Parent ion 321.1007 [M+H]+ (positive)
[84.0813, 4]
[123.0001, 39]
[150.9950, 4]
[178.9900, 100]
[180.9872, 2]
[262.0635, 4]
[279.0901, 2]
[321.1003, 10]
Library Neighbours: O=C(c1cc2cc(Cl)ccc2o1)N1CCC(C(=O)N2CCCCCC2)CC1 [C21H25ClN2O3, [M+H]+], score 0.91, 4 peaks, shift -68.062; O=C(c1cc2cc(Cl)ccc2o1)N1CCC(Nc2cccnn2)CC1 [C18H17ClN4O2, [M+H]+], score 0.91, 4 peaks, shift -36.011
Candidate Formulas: C16H17ClN2O3 (+2.0 ppm), C11H22F2O4S2 (+2.1 ppm), C11H17ClF4N2O2 (+6.1 ppm), C12H23Cl2FO4 (-7.2 ppm), C12H18F5O2P (-9.5 ppm); 75 CHNOPSFCl formulas within 10 ppm
Formula: C16H17ClN2O3
Fragments: 262.0635 C14H13ClNO2+; 178.9900 C9H4ClO2+; 150.9950 C8H4ClO+; 123.0001 C7H4Cl+; 84.0813 C5H10N+
Diagnostic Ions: 84.0813 = tetrahydropyridinium (piperidine type)
Smiles: CC(=O)NC1CCN(C(=O)c2c(Cl)oc3ccccc23)CC1
Name: N-[1-(2-chloro-1-benzofuran-3-carbonyl)piperidin-4-yl]acetamide
Instrument: Bruker timsTOF Pro 2
Collision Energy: 20/40/60 eV combined
Ccs: 171.2
